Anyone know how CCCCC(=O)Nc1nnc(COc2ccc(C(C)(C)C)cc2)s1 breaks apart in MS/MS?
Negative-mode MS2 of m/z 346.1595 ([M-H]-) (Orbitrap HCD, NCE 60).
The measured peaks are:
300.0756 = 2; 280.0693 = 3; 249.0710 = 7; 240.0569 = 2; 232.0680 = 10 <C12H12N2OS->; 149.0963 = 100; 133.0651 = 4; 125.0713 = 30; 113.0047 = 3; 57.9751 = 11.
